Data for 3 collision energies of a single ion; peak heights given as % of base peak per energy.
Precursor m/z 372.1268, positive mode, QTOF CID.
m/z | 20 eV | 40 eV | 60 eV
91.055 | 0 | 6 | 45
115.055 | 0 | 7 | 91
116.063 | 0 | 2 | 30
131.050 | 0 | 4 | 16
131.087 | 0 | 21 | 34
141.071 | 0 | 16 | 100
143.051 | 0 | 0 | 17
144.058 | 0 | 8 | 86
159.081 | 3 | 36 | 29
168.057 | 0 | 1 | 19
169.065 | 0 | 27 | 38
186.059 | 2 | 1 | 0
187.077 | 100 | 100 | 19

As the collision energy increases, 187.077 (C12H11O2+) gives way to 141.071 (C11H9+) as the dominant ion.
Adduct	[M+H]+
Formula	C20H21NO4S
Smiles	Cc1ccc(S(C)(=O)=O)c(NC(=O)C2CC23CCOc2ccccc23)c1
